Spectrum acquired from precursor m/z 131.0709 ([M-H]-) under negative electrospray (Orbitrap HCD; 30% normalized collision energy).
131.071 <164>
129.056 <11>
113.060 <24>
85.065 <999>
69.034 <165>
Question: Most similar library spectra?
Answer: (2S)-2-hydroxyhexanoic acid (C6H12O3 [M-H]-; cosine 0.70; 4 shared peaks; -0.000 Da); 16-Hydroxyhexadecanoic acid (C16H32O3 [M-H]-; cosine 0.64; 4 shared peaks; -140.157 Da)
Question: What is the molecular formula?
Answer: C6H12O3
Question: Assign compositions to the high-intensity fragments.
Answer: 85.065 C5H9O-; 69.034 C4H5O-
Question: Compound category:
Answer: Fatty acids and conjugates
Question: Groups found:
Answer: carboxylic acid, alcohol
Question: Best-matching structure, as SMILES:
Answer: CC(C)CC(O)C(=O)O
Question: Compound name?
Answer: (R)-2-Hydroxy-4-methylpentanoic acid
Question: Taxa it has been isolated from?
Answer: Homo sapiens, Annona muricata
